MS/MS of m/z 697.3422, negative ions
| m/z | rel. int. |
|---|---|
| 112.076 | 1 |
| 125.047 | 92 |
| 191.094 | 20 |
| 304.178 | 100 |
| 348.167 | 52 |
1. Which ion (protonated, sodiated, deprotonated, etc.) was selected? [2M-H]-
2. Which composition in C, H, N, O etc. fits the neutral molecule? C16H23N5O4
3. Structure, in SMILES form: CC1(C)CC1(C(=O)O)C(=O)N1CCC(n2cnc(C(N)=O)c2N)CC1
4. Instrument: Bruker timsTOF Pro 2
5. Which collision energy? 40 eV
6. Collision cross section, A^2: 270.5
